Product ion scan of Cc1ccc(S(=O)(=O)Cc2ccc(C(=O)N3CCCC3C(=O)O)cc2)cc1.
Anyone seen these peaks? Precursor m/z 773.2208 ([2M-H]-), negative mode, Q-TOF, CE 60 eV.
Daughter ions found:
155.018/100% "C7H7O2S-"
154.009/8% "C7H6O2S-"
342.116/8% "C19H20NO3S-"
134.038/2%
Ion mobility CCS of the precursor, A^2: 259.2
